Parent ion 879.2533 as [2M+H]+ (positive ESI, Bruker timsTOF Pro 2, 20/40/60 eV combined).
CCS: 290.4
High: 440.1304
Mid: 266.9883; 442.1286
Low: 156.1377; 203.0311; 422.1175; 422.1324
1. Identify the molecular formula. C19H25N3O5S2
2. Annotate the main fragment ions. 156.1377 C9H18NO+
3. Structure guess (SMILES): O=C(c1ccc(S(=O)(=O)Nc2nccs2)cc1)N1CCC(CCO)(CCO)CC1
